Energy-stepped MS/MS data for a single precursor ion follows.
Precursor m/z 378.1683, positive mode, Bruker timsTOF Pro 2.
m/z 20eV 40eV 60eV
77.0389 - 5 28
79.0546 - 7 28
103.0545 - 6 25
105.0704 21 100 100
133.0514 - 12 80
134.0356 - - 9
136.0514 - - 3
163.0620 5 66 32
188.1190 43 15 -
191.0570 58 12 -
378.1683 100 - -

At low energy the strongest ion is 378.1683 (C19H20N7O2+), but at high energy 105.0704 (C8H9+) outgrows it.
Q: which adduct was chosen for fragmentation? [M+H]+. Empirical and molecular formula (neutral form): C19H19N7O2. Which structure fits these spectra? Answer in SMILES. c1cccc(CCn2nccc2NC(=O)Cn2cnc3c(cnn3C)c2=O)c1.
